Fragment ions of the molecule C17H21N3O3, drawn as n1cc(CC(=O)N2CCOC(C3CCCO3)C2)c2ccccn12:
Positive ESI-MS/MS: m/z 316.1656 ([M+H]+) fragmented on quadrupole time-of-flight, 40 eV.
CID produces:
85.065:2 104.050:7 131.061:100 158.118:3 159.056:8
CCS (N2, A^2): 178.8
